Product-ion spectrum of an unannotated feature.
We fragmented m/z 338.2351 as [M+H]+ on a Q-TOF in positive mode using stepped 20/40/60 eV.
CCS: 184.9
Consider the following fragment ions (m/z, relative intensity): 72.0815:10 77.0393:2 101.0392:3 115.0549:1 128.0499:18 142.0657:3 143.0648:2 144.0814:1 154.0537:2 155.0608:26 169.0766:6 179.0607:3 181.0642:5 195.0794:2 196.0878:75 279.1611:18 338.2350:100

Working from [M+H]+: M = 338.2351 - 1.0073 = 337.2278 Da.
There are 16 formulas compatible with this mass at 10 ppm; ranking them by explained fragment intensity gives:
C20H27N5 +3.5 ppm, 91%
C12H31N7O2S +5.4 ppm, 11%
C17H36FNS2 +1.5 ppm, 10%
Note: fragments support C20H27N5 best. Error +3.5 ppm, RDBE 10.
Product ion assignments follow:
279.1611 C17H19N4+, loss of C3H9N
196.0878 C12H10N3+, loss of C8H18N2
181.0642 C11H7N3+, loss of C9H21N2
169.0766 C11H9N2+, loss of C9H19N3
155.0608 C10H7N2+, loss of C10H21N3
142.0657 C10H8N+, loss of C10H20N4
72.0815 C4H10N+, loss of C16H18N4
Which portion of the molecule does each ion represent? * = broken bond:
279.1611 *CC1CCN(Cc2c(C#N)c(C)nn2-c2ccccc2)C1
196.0878 *Cc1c(C#N)c(C)nn1-c1ccccc1
181.0642 *c1c(C#N)c(C)nn1-c1ccccc1
169.0766 *Cc1c(*)c(C)nn1-c1ccccc1
Verdict: 5-[(3-{[ethyl(methyl)amino]methyl}pyrrolidin-1-yl)methyl]-3-methyl-1-phenyl-1H-pyrazole-4-carbonitrile, formula C20H27N5, SMILES CCN(C)CC1CCN(Cc2c(C#N)c(C)nn2-c2ccccc2)C1.
